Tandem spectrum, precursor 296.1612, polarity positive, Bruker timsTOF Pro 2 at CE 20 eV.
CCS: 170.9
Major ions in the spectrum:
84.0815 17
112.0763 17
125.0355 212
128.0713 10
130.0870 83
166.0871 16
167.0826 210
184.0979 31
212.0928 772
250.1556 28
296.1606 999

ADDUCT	[M+H]+
PRECURSOR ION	C14H22N3O4+
FORMULA	C14H21N3O4
RDBE	6
SMILES	CC(C)c1noc(CCC(=O)N2CCC(C)(C(=O)O)C2)n1
NAME	3-methyl-1-{3-[3-(propan-2-yl)-1,2,4-oxadiazol-5-yl]propanoyl}pyrrolidine-3-carboxylic acid
